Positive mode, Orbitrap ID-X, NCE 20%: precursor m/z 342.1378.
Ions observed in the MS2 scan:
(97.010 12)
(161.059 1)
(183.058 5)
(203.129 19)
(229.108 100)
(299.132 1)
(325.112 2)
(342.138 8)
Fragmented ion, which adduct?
[M+H]+
What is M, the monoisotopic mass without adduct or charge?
341.1310
Formula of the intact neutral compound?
C17H19N5OS
Q: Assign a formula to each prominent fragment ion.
229.108 C12H13N4O+; 203.129 C11H15N4+; 183.058 C8H11N2OS+; 97.010 C5H5S+
Annotated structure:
Cc1cc(-c2cccnc2)nn1CCNC(=O)NCc1cccs1
